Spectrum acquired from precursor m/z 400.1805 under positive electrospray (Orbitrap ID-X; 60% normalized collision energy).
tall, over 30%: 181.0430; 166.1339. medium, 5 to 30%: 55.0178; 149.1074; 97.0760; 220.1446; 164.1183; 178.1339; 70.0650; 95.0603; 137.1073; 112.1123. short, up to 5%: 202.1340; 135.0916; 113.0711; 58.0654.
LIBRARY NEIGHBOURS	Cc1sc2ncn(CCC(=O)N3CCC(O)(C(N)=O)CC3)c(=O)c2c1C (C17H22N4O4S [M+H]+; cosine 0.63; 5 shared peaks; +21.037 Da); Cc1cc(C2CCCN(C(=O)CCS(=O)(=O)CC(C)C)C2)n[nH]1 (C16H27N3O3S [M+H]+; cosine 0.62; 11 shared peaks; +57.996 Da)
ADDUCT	[M+H]+
FORMULA	C20H25N5O2S
FRAGMENTS	220.1446 C12H18N3O+, 181.0430 C8H9N2OS+, 178.1339 C10H16N3+, 166.1339 C9H16N3+, 164.1183 C9H14N3+, 149.1074 C9H13N2+, 97.0760 C5H9N2+, 55.0178 C3H3O+
SMILES	Cc1cc(C2CCCN(C(=O)CCn3cnc4sc(C)c(C)c4c3=O)C2)n[nH]1
